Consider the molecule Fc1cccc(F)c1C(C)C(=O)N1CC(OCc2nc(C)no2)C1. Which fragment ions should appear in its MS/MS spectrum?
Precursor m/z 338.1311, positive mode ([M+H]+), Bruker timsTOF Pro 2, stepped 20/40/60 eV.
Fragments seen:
m/z         intensidad  asignación
===================================
75.024      3.8
95.061      6.1         C5H7N2+
97.040      8.6         C4H5N2O+
99.056      4.1         C4H7N2O+
101.039     30.0        C8H5+
121.045     26.6        C8H6F+
129.045     3.4
141.051     100.0       C8H7F2+
153.066     6.4         C7H9N2O2+
170.093     4.1         C7H12N3O2+
171.077     3.7
338.131     64.9        C16H18F2N3O3+
